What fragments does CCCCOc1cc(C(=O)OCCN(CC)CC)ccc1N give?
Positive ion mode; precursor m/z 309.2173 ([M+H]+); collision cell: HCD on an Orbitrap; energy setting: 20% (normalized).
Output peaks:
STRONG (>30%): 100.1120 [C6H14N+], 192.1019 [C11H14NO2+]
MEDIUM (5-30%): 236.1281 [C13H18NO3+], 309.2174 [C17H29N2O3+]
